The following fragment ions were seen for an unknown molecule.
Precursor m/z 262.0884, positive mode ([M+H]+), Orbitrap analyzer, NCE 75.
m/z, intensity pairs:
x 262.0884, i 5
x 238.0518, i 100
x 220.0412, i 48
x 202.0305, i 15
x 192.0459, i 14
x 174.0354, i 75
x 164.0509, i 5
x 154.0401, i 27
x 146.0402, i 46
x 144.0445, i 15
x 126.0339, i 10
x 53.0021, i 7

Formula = C14H12FNO3
Class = Quinoline carboxylic acids
Smiles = CC1CCc2cc(F)cc3c(=O)c(C(=O)O)cn1c23
Name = flumequine
